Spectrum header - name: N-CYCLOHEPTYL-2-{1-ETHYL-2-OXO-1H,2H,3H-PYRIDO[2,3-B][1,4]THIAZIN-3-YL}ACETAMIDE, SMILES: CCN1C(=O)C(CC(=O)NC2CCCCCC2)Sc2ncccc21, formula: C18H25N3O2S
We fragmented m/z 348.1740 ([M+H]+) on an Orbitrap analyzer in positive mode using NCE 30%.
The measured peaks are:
{98.023, 3}
{155.064, 12}
{165.048, 4}
{193.043, 29}
{194.117, 3}
{235.053, 100}
